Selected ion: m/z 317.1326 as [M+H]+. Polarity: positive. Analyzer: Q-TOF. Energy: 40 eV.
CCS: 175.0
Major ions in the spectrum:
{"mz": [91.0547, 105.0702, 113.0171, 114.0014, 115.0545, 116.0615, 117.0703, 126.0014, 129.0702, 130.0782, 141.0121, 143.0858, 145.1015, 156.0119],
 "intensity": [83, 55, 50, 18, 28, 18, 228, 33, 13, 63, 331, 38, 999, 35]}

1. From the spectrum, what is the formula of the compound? C17H20N2O2S
2. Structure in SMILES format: COCc1ncsc1C(=O)NC1CC(C)(C)c2ccccc21
